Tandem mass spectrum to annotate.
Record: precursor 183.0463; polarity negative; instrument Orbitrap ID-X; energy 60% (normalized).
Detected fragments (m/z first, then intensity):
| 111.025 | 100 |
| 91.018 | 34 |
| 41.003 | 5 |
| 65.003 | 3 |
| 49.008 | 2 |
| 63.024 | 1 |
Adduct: [M-H]-
Formula: C9H9FO3
Smiles: CC(Oc1cccc(F)c1)C(=O)O
Name: 2-(3-fluorophenoxy)propanoic acid
